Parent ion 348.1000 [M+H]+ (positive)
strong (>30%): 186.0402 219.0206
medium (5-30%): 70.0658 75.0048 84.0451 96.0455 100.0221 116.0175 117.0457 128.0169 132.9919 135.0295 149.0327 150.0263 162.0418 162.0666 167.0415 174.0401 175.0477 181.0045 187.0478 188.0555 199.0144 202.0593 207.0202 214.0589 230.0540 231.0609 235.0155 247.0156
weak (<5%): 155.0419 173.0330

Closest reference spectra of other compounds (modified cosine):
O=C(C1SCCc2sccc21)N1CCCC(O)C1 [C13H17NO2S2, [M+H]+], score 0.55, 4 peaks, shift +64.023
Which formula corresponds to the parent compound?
C14H16F3N3O2S
Putative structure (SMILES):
O=C1C(Sc2ccc(C(F)(F)F)nn2)CCN1C1CCOCC1
MS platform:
Bruker timsTOF Pro 2
Which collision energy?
60 eV
Collision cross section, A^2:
176.8
